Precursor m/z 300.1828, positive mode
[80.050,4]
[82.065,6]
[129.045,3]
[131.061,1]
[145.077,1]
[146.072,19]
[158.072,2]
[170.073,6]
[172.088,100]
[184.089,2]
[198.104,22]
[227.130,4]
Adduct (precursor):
[M+H]+
Neutral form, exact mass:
299.1746
Deduce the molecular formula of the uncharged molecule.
C16H21N5O
Output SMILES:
CNC(=O)CCN1CCN(c2nncc3ccccc23)CC1
Compound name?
N-methyl-3-[4-(phthalazin-1-yl)piperazin-1-yl]propanamide
Instrument:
Bruker timsTOF Pro 2
Which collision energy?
40 eV
CCS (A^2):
171.9
